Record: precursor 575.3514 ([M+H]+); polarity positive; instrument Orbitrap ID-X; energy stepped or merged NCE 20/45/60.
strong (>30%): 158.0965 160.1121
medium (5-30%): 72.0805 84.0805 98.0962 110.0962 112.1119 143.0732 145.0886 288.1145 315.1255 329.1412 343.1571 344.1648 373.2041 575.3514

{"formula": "C36H42N6O", "smiles": "Cc1cn(CCN2CCN(c3ccccc3-c3cc(C#N)cc(C(=O)NCCCN4CCCC4)c3)CC2)c2ccccc12"}
